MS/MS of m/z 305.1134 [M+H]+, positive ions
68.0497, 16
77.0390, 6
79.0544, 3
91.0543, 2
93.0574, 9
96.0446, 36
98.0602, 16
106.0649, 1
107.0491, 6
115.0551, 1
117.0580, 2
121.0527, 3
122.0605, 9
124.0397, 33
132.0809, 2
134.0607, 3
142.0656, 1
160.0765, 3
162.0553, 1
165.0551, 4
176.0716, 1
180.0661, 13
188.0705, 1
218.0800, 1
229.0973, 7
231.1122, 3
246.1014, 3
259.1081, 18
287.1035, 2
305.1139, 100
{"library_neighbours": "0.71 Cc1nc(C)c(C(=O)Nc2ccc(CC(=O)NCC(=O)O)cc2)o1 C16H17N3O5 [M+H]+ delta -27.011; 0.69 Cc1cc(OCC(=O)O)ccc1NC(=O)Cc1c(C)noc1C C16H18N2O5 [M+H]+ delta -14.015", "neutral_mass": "304.1059", "candidate_formulas": "C15H16N2O5 (+0.7 ppm), C18H21ClS (+2.9 ppm), C10H22FO7P (-8.5 ppm); 50 CHNOPSFCl formulas within 10 ppm", "formula": "C15H16N2O5", "fragments": "259.1081 C14H15N2O3+; 180.0661 C9H10NO3+; 124.0397 C6H6NO2+; 122.0605 C7H8NO+; 98.0602 C5H8NO+; 96.0446 C5H6NO+; 93.0574 C6H7N+; 68.0497 C4H6N+", "diagnostic_ions": "77.0390 = phenyl", "smiles": "Cc1nc(C)c(C(=O)Nc2ccc(OCC(=O)O)cc2C)o1", "instrument": "Bruker timsTOF Pro 2", "collision_energy": "stepped 20/40/60 eV", "ccs": "175.2"}
